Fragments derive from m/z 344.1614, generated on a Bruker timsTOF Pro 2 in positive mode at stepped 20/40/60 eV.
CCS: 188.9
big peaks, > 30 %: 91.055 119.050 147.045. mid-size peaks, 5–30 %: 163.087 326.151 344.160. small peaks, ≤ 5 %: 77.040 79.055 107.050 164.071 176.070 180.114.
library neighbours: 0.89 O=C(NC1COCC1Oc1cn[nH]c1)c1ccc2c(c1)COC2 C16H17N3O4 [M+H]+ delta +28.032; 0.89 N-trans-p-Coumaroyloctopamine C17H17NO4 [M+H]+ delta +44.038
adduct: [M+H]+
formula: C18H21N3O4
fragments: 147.045 C9H7O2+; 119.050 C8H7O+; 91.055 C7H7+
rdbe: 10
smiles: Cc1noc(C2CC(O)C(CNC(=O)c3ccc4c(c3)COC4)C2)n1
